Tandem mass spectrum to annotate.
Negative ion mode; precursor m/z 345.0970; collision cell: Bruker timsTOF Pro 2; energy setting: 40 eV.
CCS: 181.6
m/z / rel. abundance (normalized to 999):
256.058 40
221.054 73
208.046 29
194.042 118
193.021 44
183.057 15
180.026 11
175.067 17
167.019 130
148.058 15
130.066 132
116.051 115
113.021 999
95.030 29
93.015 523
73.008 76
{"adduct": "[M-H]-", "formula": "C17H13F3N4O", "smiles": "Cc1c(NC(=O)c2cc(F)cc(F)c2)nnn1Cc1ccccc1F", "name": "3,5-difluoro-N-{1-[(2-fluorophenyl)methyl]-5-methyl-1H-1,2,3-triazol-4-yl}benzamide"}
